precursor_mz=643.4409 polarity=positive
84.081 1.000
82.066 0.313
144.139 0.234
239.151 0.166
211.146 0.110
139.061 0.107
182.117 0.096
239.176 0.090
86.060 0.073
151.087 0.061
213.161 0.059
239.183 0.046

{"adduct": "[2M+H]+", "formula": "C16H27N5O2", "fragments": "239.151 C11H19N4O2+, 144.139 C8H18NO+, 139.061 C5H7N4O+, 86.060 C4H8NO+, 84.081 C5H10N+, 82.066 C5H8N+", "diagnostic_ions": "84.081 = tetrahydropyridinium (piperidine type)", "smiles": "CC(C)CC1COCCN1C(=O)c1cn(C2CCNCC2)nn1", "name": "3-(2-methylpropyl)-4-[1-(piperidin-4-yl)-1H-1,2,3-triazole-4-carbonyl]morpholine", "instrument": "Bruker timsTOF Pro 2", "collision_energy": "60 eV", "ccs": "272.8"}
